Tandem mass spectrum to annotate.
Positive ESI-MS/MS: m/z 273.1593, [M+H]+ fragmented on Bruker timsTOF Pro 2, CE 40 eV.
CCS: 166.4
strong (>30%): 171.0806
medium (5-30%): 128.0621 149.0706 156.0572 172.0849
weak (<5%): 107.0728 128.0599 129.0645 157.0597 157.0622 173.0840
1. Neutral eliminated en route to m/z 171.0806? C4H10N2O
2. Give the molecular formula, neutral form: C16H20N2O2
3. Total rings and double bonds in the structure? 8
4. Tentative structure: COc1ccc2cc(CN(C)CCC(N)=O)ccc2c1
5. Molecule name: 3-{[(6-methoxynaphthalen-2-yl)methyl](methyl)amino}propanamide
